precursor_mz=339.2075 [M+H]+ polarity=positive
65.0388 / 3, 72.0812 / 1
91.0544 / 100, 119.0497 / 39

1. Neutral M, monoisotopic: 338.1994
2. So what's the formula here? C21H26N2O2
3. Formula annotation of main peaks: 119.0497 C8H7O+; 91.0544 C7H7+; 65.0388 C5H5+
4. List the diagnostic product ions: 91.0544 = benzyl/tropylium
5. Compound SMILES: Cc1ccccc1C(=O)NCC(c1ccc(OC)cc1)N1CCCC1
6. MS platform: Bruker timsTOF Pro 2
7. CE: 60 eV
8. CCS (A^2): 185.5
